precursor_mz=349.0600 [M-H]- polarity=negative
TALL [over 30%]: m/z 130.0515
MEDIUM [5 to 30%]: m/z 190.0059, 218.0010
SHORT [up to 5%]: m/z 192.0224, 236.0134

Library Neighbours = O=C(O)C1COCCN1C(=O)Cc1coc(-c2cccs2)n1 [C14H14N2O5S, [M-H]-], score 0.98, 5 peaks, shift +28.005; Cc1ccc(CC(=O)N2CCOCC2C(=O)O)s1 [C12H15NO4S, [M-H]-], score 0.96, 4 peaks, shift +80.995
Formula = C16H15ClN2O5
Smiles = O=C(O)C1COCCN1C(=O)Cc1coc(-c2ccc(Cl)cc2)n1
Instrument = Bruker timsTOF Pro 2
Collision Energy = 40 eV
Ccs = 187.3
